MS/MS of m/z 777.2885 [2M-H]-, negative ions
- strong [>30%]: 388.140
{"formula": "C21H19N5O3", "precursor_ion": "C42H37N10O6-", "fragments": "388.140 C21H18N5O3-", "instrument": "Bruker timsTOF Pro 2", "collision_energy": "20 eV", "ccs": "263.9"}
